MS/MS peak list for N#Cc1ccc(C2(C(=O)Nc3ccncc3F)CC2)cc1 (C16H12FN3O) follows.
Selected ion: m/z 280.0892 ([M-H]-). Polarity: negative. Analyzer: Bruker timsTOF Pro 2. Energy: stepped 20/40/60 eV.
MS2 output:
mz = 111.0372 intensity = 6
mz = 133.0394 intensity = 3
mz = 140.0499 intensity = 10
mz = 142.0662 intensity = 70
mz = 260.0834 intensity = 40
mz = 280.0892 intensity = 100
CCS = 164.4
